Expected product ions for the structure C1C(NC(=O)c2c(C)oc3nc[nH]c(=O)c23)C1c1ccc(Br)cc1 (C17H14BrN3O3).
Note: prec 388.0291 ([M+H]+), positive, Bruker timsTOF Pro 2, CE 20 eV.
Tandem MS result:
[
116.0625 6
176.0463 6
177.0300 100
194.0567 7
194.9809 20
206.0572 10
370.0187 50
388.0294 23
]
